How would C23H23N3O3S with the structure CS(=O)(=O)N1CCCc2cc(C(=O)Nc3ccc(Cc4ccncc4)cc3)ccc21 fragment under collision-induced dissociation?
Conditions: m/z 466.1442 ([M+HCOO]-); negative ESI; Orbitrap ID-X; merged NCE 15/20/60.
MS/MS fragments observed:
340.1432,100.0  420.1367,71.7  209.0704,9.9  341.1513,8.8  130.0651,3.9  195.0343,3.7  210.0578,3.1  326.1277,2.7
